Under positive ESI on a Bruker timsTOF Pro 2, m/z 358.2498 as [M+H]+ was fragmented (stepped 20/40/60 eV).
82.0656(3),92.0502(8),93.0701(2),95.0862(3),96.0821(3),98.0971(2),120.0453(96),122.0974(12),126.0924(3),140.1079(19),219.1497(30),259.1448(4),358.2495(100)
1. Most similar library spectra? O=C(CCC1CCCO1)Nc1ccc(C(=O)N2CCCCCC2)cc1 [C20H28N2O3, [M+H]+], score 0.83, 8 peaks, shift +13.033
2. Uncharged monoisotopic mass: 357.2416
3. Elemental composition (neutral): C21H31N3O2
4. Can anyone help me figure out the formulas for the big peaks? 259.1448 C15H19N2O2+, 219.1497 C13H19N2O+, 140.1079 C8H14NO+, 122.0974 C8H12N+, 120.0453 C7H6NO+, 92.0502 C6H6N+
5. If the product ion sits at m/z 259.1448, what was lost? C6H13N
6. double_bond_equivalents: 8
7. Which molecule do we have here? N-[4-(azepane-1-carbonyl)phenyl]-3-(piperidin-4-yl)propanamide
8. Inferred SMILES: O=C(CCC1CCNCC1)Nc1ccc(C(=O)N2CCCCCC2)cc1
